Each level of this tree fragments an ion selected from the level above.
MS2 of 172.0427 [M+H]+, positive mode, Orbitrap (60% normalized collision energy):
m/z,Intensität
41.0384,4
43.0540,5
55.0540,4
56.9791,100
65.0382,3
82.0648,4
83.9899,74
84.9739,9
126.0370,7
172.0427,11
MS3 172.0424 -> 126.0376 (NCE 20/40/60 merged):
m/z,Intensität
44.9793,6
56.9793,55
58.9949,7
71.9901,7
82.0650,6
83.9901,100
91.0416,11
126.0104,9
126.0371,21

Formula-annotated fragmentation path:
C7H10NO2S+ -(CH2O2)-> C6H8NS+
- Elemental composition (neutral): C7H9NO2S
- Structure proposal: CC(C)c1nc(C(=O)O)cs1
